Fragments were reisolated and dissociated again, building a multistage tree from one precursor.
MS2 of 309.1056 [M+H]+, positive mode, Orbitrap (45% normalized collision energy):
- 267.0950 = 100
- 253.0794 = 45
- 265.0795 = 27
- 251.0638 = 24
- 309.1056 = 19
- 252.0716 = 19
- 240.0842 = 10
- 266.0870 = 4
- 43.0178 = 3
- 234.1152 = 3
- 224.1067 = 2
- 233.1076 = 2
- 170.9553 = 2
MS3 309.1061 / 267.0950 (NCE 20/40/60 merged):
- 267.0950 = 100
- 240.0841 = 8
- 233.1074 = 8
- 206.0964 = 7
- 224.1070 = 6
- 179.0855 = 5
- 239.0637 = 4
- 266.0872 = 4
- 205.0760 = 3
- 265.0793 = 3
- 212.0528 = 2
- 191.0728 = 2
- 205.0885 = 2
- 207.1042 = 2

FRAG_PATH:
C18H17N2OS+, minus C2H2O gives C16H15N2S+
- Composition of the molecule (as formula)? C18H16N2OS
- Connectivity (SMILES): CC(=O)CSc1nc2c(c(-c3ccccc3)c1C#N)CCC2
- What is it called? 2-[(2-oxopropyl)sulfanyl]-4-phenyl-6,7-dihydro-5H-cyclopenta[b]pyridine-3-carbonitrile
